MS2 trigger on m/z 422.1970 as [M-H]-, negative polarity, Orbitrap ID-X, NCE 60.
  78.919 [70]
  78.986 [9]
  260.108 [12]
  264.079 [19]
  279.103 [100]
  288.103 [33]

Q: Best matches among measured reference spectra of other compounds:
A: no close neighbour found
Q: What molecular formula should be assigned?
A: C25H29NO5
Q: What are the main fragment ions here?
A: 288.103 C19H14NO2-; 279.103 C18H15O3-; 264.079 C17H12O3-
Q: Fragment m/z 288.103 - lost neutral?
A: C6H14O3
Q: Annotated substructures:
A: amide, methoxy, benzene ring
Q: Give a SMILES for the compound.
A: COCCCNC(=O)C(C)Oc1cc(C)cc2oc(=O)c(Cc3ccccc3)c(C)c12
